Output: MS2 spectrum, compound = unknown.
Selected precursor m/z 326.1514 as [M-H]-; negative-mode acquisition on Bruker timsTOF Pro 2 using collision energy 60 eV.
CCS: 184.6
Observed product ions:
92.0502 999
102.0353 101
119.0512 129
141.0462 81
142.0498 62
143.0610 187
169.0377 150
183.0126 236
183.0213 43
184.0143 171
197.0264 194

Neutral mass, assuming [M-H]-: 326.1514 + 1.0073 = 327.1587 Da.
Candidates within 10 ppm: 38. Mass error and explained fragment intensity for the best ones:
C11H21N9OS -0.9 ppm, 84%
C18H21N3O3 +1.2 ppm, 84%
C16H23F2N3S +1.8 ppm, 81%
Coverage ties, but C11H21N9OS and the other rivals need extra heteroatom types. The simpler C18H21N3O3 is right (+1.2 ppm; RDBE 10).
Sub-formulas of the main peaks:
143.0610 C9H7N2-, loss of C9H13NO3
142.0498 C6H8NO3-, loss of C12H12N2
141.0462 C9H5N2-, loss of C9H15NO3
119.0512 C8H7O-, loss of C10H13N3O2
92.0502 C6H6N-, loss of C12H14N2O3
Explained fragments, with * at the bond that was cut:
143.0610 *c1cncn1-c1ccccc1
141.0462 *c1cncn1-c1ccccc1
Confirmed: O=C(O)CCC1CCCN(C(=O)c2cncn2-c2ccccc2)C1 (C18H21N3O3).
